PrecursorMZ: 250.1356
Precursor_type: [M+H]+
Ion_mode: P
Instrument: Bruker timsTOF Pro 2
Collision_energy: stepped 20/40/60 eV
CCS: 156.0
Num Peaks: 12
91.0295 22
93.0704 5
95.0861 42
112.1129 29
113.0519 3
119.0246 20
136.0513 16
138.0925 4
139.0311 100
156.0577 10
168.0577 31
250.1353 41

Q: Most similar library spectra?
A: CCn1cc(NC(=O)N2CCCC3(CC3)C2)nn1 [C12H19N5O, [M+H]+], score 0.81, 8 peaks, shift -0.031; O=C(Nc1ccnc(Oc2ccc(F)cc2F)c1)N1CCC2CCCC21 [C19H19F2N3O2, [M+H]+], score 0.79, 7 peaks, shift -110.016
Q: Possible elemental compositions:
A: C15H20ClN (-0.4 ppm), C10H17F2N3O2 (-2.2 ppm), C13H16FN3O (+2.3 ppm), C8H16F5N3 (+7.6 ppm); 10 CHNOPSFCl formulas within 10 ppm
Q: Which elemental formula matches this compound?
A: C13H16FN3O
Q: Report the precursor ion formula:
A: C13H17FN3O+
Q: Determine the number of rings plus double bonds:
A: 7
Q: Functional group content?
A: urea, pyridine, aryl fluoride
Q: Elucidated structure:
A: O=C(Nc1cccnc1F)N1CC2CCCCC21
Q: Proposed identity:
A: rac-(1R,6R)-N-(2-fluoropyridin-3-yl)-7-azabicyclo[4.2.0]octane-7-carboxamide
